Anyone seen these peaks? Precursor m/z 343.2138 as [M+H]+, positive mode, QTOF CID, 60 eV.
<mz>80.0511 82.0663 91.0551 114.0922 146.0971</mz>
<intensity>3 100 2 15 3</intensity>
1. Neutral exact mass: 342.2056
2. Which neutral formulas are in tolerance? C19H26N4O2 (+2.8 ppm), C12H31FN6S2 (+8.6 ppm), C12H31N4O5P (+9.7 ppm); 33 CHNOPSFCl formulas within 10 ppm
3. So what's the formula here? C19H26N4O2
4. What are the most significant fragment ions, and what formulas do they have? 114.0922 C6H12NO+; 82.0663 C5H8N+; 80.0511 C5H6N+
5. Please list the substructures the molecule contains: amide, methoxy, tertiary amine, benzene ring, pyrrolidine, pyrazole
6. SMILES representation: CCc1c(NC(=O)C2CC(OC)CN2C)cnn1-c1ccccc1C
